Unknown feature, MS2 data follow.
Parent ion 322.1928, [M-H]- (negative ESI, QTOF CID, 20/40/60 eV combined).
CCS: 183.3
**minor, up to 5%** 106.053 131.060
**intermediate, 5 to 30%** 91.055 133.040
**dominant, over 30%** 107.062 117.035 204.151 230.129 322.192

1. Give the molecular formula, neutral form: C20H25N3O
2. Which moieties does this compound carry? amide, tertiary amine, aniline nitrogen, benzene ring, piperidine
3. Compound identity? N-{2-[(1-methylpiperidin-4-yl)amino]phenyl}-2-phenylacetamide
4. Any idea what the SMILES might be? CN1CCC(Nc2ccccc2NC(=O)Cc2ccccc2)CC1
